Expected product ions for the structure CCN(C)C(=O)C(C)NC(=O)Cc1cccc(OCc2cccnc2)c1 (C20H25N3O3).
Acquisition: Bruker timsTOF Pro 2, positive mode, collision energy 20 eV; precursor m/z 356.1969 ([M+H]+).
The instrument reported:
[225.1030,6%]
[226.0872,8%]
[269.1292,39%]
[297.1242,100%]
[356.1976,34%]
CCS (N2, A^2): 179.8
